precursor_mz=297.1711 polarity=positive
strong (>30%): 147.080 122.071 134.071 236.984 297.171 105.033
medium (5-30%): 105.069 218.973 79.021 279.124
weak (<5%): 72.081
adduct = [M+H]+
formula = C17H20N4O
fragments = 147.080 C10H11O+; 134.071 C7H8N3+; 122.071 C6H8N3+; 105.069 C8H9+; 105.033 C7H5O+
diagnostic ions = 105.033 = benzoyl
smiles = C1CN(C(=O)c2ccc(C(C)C)cc2)Cc2cnc(N)nc21
instrument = Orbitrap ID-X
collision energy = 30% (normalized)
